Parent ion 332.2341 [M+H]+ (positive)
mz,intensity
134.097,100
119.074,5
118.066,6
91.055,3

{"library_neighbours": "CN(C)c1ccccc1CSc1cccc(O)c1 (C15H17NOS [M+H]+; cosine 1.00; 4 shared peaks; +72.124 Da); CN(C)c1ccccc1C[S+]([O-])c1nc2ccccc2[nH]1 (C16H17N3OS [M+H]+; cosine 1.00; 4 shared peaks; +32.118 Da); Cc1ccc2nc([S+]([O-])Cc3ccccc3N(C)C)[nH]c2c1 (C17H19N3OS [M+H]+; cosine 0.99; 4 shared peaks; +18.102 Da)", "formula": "C19H29N3O2", "precursor_ion": "C19H30N3O2+", "diagnostic_ions": "91.055 = benzyl/tropylium", "smiles": "COC1CC(C(=O)N2CCCC2)N(Cc2ccccc2N(C)C)C1", "instrument": "Bruker timsTOF Pro 2", "collision_energy": "40 eV", "ccs": "176.9"}
